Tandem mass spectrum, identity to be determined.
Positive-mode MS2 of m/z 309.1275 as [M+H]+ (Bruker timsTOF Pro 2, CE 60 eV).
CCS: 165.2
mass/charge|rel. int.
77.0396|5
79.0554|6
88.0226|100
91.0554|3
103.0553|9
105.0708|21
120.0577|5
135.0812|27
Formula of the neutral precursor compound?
C15H20N2O3S
Functional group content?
amide, methoxy, thioether, benzene ring
Output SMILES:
COc1ccc(CCNC(=O)C2CSCN2C(C)=O)cc1
